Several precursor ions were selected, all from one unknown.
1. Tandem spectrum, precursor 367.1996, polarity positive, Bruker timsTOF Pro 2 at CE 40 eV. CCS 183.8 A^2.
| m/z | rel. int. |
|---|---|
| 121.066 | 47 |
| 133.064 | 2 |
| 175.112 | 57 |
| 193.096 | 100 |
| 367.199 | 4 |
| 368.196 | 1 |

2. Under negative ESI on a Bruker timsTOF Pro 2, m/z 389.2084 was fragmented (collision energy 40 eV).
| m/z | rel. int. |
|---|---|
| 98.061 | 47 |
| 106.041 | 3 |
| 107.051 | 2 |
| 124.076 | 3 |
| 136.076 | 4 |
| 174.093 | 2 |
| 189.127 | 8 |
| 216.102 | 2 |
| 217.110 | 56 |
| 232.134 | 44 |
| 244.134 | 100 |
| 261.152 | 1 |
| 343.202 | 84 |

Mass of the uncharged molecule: 344.2104 from 367.1996 as [M+Na]+; 344.2102 from 389.2084 as [M+HCOO]-.
1. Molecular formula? C20H28N2O3
2. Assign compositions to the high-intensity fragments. from the [M+HCOO]- precursor, 343.202 C20H27N2O3-; 244.134 C15H18NO2-; 232.134 C14H18NO2-; 136.076 C8H10NO-; 98.061 C5H8NO-
3. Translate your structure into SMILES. COc1ccc(C2(NC(=O)CCNC(=O)C3CC3C)CCCC2)cc1
4. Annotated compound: N-[1-(4-methoxyphenyl)cyclopentyl]-3-[(2-methylcyclopropyl)formamido]propanamide
